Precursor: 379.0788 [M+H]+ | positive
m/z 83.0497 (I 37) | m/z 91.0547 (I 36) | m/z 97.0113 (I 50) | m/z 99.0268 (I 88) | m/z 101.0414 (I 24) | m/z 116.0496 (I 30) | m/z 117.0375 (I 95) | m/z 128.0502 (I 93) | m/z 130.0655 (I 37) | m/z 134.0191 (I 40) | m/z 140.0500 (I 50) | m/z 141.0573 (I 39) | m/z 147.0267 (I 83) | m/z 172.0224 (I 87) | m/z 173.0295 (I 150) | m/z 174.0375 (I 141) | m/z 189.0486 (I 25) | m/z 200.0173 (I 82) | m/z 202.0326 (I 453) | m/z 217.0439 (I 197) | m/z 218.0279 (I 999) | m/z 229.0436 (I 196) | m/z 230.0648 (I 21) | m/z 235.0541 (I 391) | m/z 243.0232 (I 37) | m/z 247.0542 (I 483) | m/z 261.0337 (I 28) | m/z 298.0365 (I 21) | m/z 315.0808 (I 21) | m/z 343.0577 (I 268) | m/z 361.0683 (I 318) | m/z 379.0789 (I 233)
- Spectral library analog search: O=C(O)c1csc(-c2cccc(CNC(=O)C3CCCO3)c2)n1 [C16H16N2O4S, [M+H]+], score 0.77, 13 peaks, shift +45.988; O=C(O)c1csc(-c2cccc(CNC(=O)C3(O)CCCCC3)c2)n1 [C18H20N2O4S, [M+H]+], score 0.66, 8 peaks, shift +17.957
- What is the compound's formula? C17H18N2O4S2
- Proposed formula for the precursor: C17H19N2O4S2+
- Single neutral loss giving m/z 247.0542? C5H8O2S
- Resolved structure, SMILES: O=C(O)c1csc(-c2cccc(CNC(=O)C3(O)CCSCC3)c2)n1
- MS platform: Bruker timsTOF Pro 2
- Collision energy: stepped 20/40/60 eV
- CCS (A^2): 187.5
